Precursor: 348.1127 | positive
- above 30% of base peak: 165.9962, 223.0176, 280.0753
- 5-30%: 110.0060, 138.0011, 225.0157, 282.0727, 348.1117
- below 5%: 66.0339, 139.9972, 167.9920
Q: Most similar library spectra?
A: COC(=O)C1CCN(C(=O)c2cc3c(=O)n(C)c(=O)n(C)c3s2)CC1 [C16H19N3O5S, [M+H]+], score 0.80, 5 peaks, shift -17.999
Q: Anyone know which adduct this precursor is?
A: [M+H]+
Q: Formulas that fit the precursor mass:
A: C16H23Cl2NO3 (-0.2 ppm), C15H17N5O3S (+0.6 ppm), C12H21ClF3N3OS (+2.4 ppm), C12H18FN5O4S (-2.7 ppm), C13H14FN9S (-6.5 ppm); 80 CHNOPSFCl formulas within 10 ppm
Q: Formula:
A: C15H17N5O3S
Q: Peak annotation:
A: 280.0753 C12H14N3O3S+, 223.0176 C9H7N2O3S+, 165.9962 C7H4NO2S+, 66.0339 C4H4N+
Q: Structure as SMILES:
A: Cn1c(=O)c2cc(C(=O)NCCCn3ccnc3)sc2n(C)c1=O
Q: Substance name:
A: N-[3-(1H-imidazol-1-yl)propyl]-1,3-dimethyl-2,4-dioxo-1H,2H,3H,4H-thieno[2,3-d]pyrimidine-6-carboxamide
Q: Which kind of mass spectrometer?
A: Bruker timsTOF Pro 2
Q: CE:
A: 20/40/60 eV combined
Q: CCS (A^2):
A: 188.1
